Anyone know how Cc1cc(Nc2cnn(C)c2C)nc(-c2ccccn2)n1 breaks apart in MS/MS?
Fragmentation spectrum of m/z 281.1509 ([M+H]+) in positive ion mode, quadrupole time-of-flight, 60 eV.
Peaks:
- Large (>30%): 105.046; 78.035
- Medium (5-30%): 170.072; 95.061; 160.088; 77.039; 118.055; 129.045
Collision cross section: 169.6
